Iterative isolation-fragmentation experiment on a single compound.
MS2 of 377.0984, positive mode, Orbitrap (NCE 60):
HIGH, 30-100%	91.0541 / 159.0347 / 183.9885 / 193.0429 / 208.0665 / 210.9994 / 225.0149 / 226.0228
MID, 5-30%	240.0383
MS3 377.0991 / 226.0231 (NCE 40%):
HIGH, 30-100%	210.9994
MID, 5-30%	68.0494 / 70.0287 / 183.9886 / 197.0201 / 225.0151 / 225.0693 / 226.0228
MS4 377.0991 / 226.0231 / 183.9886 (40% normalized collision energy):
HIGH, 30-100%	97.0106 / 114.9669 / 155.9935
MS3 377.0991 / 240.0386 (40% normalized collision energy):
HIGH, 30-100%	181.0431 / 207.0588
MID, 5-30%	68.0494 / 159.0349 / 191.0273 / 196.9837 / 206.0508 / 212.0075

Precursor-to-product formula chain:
C18H21N2O3S2+, minus C9H11O2 gives C9H10N2OS2+, minus C2H4N gives C7H6NOS2+
C18H21N2O3S2+, minus C8H9O2 gives C10H12N2OS2+
Note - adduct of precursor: [M+H]+. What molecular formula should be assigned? C18H20N2O3S2. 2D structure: COCCn1c(SCC(=O)c2ccccc2)nc2c(c1=O)SC(C)C2.
